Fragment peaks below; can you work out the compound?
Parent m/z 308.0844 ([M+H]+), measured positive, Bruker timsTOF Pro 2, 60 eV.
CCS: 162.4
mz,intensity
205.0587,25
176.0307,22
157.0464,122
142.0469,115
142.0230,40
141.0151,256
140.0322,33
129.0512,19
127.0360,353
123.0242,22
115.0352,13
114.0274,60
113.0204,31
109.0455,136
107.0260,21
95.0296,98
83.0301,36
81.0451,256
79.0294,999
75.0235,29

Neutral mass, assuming [M+H]+: 308.0844 - 1.0073 = 307.0771 Da.
Mass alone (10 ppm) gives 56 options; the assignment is C14H11F2N3O3, error +0.9 ppm, RDBE 10.
Product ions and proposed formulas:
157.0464 C8H7F2O+, loss of C6H5N3O2
141.0151 C7H3F2O+, loss of C7H9N3O2
127.0360 C7H5F2+, loss of C7H7N3O3
81.0451 C4H5N2+, loss of C10H7F2NO3
79.0294 C4H3N2+, loss of C10H9F2NO3
Each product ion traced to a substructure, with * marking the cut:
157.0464 *C(=O)C(*)c1cc(F)ccc1F
127.0360 *C(*)c1cc(F)ccc1F
81.0451 *c1cnccn1
79.0294 *c1cnccn1
Compound: methyl 2-(2,5-difluorophenyl)-2-[(pyrazin-2-yl)formamido]acetate. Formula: C14H11F2N3O3. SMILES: c1cc(F)c(C(NC(=O)c2cnccn2)C(=O)OC)cc1F.
